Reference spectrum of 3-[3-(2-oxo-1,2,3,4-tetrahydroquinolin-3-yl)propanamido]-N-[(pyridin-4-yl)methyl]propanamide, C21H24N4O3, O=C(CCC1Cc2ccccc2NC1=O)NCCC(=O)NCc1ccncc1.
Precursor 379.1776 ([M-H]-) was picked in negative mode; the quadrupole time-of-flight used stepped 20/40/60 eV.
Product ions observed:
mz,intensity,formula
379.178,100,C21H23N4O3-
217.099,38,C12H13N2O2-
161.072,34,C9H9N2O-
149.072,24,C8H9N2O-
146.061,20,C9H8NO-
199.088,18,C12H11N2O-
178.099,15,C9H12N3O-
158.061,14,C10H8NO-
232.110,13,C12H14N3O2-
144.045,10,C9H6NO-
220.109,7,C11H14N3O2-
78.035,5,C5H4N-
197.073,4,C12H9N2O-
133.041,4,C7H5N2O-
92.051,3,C6H6N-
